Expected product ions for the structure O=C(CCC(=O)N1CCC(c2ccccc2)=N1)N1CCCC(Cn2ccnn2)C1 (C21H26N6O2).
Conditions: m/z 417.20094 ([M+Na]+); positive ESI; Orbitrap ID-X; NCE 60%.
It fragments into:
major (over 30%): 73.02808, 121.04938, 122.05726 [C5H9NNaO+], 130.06444 [C9H8N+], 223.08372 [C12H12N2NaO+].
